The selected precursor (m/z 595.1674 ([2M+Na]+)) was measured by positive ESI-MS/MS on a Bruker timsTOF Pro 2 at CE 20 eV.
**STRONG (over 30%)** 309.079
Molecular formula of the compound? C14H14N4OS
